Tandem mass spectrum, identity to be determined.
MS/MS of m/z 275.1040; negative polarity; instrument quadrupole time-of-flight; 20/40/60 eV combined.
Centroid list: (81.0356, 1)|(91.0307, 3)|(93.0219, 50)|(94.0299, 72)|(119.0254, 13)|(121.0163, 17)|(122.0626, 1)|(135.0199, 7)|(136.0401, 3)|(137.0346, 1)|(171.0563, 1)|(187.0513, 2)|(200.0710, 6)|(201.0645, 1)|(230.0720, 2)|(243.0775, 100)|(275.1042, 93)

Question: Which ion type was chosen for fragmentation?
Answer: [M-H]-
Question: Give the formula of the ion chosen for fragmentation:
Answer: C14H15N2O4-
Question: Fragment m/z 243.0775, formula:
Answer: C13H11N2O3-
Question: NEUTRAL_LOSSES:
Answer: CH4O (methanol) to 243.0775
Question: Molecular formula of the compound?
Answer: C14H16N2O4
Question: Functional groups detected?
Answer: amide; methoxy; pyridine; furan
Question: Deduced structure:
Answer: COCC(NC(=O)c1ccc(O)nc1)c1ccc(C)o1
